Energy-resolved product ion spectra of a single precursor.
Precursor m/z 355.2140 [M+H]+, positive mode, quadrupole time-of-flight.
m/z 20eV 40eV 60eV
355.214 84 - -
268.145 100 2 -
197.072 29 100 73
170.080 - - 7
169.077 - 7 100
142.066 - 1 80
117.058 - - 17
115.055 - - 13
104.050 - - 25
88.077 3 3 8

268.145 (C16H18N3O+) rules the low-energy spectrum, and 169.077 (C11H9N2+) rules the high-energy one.
{"fragments": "268.145 C16H18N3O+, 197.072 C12H9N2O+, 169.077 C11H9N2+", "formula": "C20H26N4O2", "smiles": "Cc1nc(-c2ccccc2)ncc1C(=O)NCC(C)(C)N1CCOCC1"}
